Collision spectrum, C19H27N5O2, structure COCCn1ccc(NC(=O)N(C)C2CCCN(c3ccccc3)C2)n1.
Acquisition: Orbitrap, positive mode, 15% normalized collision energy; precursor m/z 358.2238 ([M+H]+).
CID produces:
358.2208: 6%, 191.1542: 100% [C12H19N2+], 168.0767: 28% [C7H10N3O2+], 160.1120: 20% [C11H14N+]
